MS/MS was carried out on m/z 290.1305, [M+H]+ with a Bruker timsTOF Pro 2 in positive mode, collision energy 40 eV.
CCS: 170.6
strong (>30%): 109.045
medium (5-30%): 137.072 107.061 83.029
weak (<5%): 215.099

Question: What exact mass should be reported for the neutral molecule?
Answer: 289.1227
Question: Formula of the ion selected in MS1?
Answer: C15H17FN3O2+
Question: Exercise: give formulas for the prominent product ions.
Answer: 109.045 C7H6F+; 107.061 C6H7N2+
Question: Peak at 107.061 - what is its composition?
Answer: C6H7N2+
Question: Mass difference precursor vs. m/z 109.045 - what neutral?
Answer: C8H11N3O2
Question: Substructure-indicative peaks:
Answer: 109.045 = fluorobenzyl
Question: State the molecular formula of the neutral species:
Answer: C15H16FN3O2
Question: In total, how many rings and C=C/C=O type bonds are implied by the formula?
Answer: 9
Question: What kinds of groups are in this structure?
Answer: amide, benzene ring, pyrazole, aryl fluoride
Question: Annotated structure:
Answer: O=C(Cn1cc2c(n1)CCOC2)NCc1ccccc1F
